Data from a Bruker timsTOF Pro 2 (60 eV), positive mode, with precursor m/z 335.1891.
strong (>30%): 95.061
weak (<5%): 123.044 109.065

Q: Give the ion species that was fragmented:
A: [M+H]+
Q: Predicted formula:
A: C17H23FN4O2
Q: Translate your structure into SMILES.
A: Cc1cc(C)c(C(=O)NCC2CC(F)CN2Cc2cnn(C)c2)o1
